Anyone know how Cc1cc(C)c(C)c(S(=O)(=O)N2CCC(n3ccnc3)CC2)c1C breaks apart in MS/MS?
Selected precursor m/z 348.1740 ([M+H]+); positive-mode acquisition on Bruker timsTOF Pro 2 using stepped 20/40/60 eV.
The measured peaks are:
- dominant (over 30%): 133.102 [C10H13+],348.174 [C18H26N3O2S+]
- intermediate (5 to 30%): 91.054,105.070,280.137 [C15H22NO2S+]
- minor (up to 5%): 69.045 [C3H5N2+],77.039 [C6H5+],79.054,82.065 [C5H8N+],93.070,115.055 [C9H7+],117.070 [C9H9+],118.078 [C9H10+],131.086 [C10H11+],147.117,197.063 [C10H13O2S+],226.090 [C11H16NO2S+]
CCS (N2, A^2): 187.4
